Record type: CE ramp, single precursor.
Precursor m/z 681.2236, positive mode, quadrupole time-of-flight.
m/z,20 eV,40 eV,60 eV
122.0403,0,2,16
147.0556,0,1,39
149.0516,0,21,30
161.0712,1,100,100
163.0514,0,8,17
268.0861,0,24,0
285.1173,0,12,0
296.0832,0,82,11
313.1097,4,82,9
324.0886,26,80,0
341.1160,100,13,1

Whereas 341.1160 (C16H14FN6O2+) is the most intense fragment under gentle conditions, 161.0712 (C9H9N2O+) prevails under harsh ones.
adduct: [2M+H]+
formula: C16H13FN6O2
smiles: NC(=O)c1ccc(NC(=O)Cn2nnc(-c3cccc(F)c3)n2)cc1
name: 4-{2-[5-(3-fluorophenyl)-2H-1,2,3,4-tetrazol-2-yl]acetamido}benzamide
